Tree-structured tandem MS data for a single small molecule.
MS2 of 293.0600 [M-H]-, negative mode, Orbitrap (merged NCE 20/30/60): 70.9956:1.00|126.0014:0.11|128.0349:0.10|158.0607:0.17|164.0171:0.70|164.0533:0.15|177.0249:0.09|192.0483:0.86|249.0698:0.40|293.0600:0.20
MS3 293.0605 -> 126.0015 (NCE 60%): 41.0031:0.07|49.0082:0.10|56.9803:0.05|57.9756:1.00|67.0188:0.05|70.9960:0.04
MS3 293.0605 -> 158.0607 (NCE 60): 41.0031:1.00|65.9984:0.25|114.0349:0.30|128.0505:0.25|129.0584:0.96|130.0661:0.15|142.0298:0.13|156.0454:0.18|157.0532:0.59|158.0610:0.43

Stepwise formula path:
C13H13N2O4S- -(C8H9NO3)-> C5H4NOS-
{"formula": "C13H14N2O4S", "smiles": "Cc1sc(-c2ccco2)nc1C(=O)N(C)C(C)C(=O)O"}
